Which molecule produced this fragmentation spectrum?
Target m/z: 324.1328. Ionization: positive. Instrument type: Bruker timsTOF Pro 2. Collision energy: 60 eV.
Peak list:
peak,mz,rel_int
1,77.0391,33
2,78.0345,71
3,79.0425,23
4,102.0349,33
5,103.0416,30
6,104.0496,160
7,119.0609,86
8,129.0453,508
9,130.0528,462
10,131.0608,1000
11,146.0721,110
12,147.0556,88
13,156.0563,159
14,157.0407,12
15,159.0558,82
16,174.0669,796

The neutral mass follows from [M+H]+ as 324.1328 - 1.0073 = 323.1255 Da.
43 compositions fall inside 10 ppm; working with C16H16F3N3O (+3.0 ppm; RDBE 9).
Formulas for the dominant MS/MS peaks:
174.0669 C9H8N3O+, loss of C7H9F3
131.0608 C8H7N2+, loss of C8H10F3NO
130.0528 C8H6N2+, loss of C8H11F3NO
129.0453 C8H5N2+, loss of C8H12F3NO
104.0496 C7H6N+, loss of C9H11F3N2O
Rough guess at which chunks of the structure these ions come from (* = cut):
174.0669 *NC(=O)c1cnc2cnccc2c1
131.0608 *c1cnc2cnccc2c1
130.0528 *c1cnc2cnccc2c1
129.0453 *c1cnc2cnccc2c1
The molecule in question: N-[4-(trifluoromethyl)cyclohexyl]-1,7-naphthyridine-3-carboxamide (C16H16F3N3O), SMILES O=C(NC1CCC(C(F)(F)F)CC1)c1cnc2cnccc2c1.
